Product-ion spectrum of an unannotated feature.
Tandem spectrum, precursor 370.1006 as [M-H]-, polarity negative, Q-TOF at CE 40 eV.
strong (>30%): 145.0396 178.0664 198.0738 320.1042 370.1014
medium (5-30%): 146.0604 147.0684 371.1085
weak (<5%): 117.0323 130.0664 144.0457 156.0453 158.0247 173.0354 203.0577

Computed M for [M-H]-: 370.1006 + 1.0073 = 371.1079
115 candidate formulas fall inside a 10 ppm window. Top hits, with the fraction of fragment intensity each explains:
C19H15F2N3O3 -0.7 ppm, 98%
C14H16ClF2N7O +1.6 ppm, 98%
C13H16F2N7O2P +2.0 ppm, 98%
C14H13N9O4 -3.2 ppm, 98%
Both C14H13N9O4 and C19H15F2N3O3 rationalize the MS/MS pattern to the same extent, and the correct formula is C19H15F2N3O3 (-0.7 ppm, RDBE 13).
Breaking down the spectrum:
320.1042 C18H14N3O3-, loss of CF2
198.0738 C10H10F2NO-, loss of C9H4N2O2
147.0684 C9H9NO-, loss of C10H5F2N2O2
146.0604 C9H8NO-, loss of C10H6F2N2O2
145.0396 C8H5N2O-, loss of C11H9F2NO2
130.0664 C9H8N-, loss of C10H6F2N2O3
Fragment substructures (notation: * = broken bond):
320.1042 *Oc1ccc2c(c1)CCCN2C(=O)c1n[nH]c(=O)c2ccccc12
198.0738 *N1CCCc2cc(OC(F)F)ccc21
147.0684 *Oc1ccc2c(c1)CCCN2*
146.0604 *Oc1ccc2c(c1)CCCN2*
The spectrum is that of 4-[6-(difluoromethoxy)-1,2,3,4-tetrahydroquinoline-1-carbonyl]-1,2-dihydrophthalazin-1-one, C19H15F2N3O3, SMILES O=C(c1n[nH]c(=O)c2ccccc12)N1CCCc2cc(OC(F)F)ccc21.
